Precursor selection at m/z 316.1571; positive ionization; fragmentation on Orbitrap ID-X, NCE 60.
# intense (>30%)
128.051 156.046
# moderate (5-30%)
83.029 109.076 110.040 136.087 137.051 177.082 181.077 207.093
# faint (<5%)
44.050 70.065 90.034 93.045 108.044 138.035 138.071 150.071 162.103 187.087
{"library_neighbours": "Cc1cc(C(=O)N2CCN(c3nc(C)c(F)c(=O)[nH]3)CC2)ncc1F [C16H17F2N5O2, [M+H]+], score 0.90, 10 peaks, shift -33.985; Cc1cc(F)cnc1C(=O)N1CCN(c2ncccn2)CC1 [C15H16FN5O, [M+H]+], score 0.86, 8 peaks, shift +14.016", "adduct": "[M+H]+", "neutral_mass": "315.1495", "formula": "C16H18FN5O", "smiles": "Cc1cnc(C(=O)N2CCN(c3ncncc3C)CC2)c(F)c1"}
